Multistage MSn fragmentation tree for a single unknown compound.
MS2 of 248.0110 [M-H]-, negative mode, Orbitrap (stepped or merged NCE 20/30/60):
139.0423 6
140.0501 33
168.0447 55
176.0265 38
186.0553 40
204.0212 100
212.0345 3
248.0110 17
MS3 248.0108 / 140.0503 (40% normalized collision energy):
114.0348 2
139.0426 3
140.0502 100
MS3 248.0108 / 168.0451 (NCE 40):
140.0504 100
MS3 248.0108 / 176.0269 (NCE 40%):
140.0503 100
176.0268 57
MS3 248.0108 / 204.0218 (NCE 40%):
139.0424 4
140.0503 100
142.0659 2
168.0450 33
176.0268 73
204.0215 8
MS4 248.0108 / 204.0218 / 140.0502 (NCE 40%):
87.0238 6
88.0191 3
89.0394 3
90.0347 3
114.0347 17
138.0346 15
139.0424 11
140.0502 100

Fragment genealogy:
C12H7ClNO3-, minus C2HClO3 gives C10H6N-
C12H7ClNO3-, minus CHClO2 gives C11H6NO-
C12H7ClNO3-, minus C2O3 gives C10H7ClN-
C12H7ClNO3-, minus CO2 gives C11H7ClNO-, minus CHClO gives C10H6N-
Question: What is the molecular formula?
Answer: C12H8ClNO3
Question: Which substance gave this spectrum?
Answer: 1-(3-chlorophenyl)-6-oxo-1,6-dihydropyridine-3-carboxylic acid
Question: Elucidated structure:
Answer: O=C(O)c1ccc(=O)n(-c2cccc(Cl)c2)c1
